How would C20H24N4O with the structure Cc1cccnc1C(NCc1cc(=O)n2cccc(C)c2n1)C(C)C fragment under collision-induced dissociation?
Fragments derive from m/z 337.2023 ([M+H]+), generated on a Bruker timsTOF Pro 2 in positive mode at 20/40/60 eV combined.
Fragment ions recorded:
Moderate:
92.050 [C6H6N+],106.066 [C7H8N+],107.073 [C7H9N+],118.066 [C8H8N+],132.081 [C9H10N+],133.088 [C9H11N+],145.077 [C9H9N2+],190.098 [C10H12N3O+],229.134 [C14H17N2O+]
Intense:
148.113 [C10H14N+],173.072 [C10H9N2O+],337.203 [C20H25N4O+]
